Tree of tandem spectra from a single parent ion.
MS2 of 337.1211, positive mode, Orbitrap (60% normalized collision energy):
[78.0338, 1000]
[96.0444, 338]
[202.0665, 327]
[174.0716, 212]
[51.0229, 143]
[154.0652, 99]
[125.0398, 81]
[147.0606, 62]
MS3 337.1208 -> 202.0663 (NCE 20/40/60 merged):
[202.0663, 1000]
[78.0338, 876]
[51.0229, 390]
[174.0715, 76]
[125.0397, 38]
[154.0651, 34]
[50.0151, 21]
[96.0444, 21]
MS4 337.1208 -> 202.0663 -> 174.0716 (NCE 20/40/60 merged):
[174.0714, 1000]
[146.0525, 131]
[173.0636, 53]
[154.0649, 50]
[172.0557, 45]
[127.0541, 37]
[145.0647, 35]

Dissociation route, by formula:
C17H14FN6O+ -(C5H5N5)-> C12H9FNO+ -(CO)-> C11H9FN+
What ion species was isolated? [M+H]+
What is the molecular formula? C17H13FN6O
In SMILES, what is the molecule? Fc1cc(CNc2ncnc3[nH]ncc23)ccc1Oc1cccnc1
